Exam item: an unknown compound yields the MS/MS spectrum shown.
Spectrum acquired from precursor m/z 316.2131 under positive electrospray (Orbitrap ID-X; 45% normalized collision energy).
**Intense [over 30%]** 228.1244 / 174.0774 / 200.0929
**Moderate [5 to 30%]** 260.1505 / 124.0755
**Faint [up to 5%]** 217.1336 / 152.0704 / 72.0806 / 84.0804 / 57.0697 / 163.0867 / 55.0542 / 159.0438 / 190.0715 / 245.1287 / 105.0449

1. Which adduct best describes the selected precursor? [M+H]+
2. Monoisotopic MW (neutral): 315.2059
3. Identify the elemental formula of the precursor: C17H26N5O+
4. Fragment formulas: 260.1505 C13H18N5O+, 228.1244 C12H14N5+, 200.0929 C10H10N5+, 174.0774 C8H8N5+
5. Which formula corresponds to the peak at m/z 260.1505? C13H18N5O+
6. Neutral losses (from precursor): C4H8 (butene) to 260.1505
7. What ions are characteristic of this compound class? 84.0804 = tetrahydropyridinium (piperidine type)
8. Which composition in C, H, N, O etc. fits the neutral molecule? C17H25N5O
9. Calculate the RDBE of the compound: 8
10. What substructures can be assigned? methoxy; aniline nitrogen; pyridine; piperidine
11. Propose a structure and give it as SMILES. COC1CCN(c2nnc(-c3ccccn3)n2CC(C)C)CC1
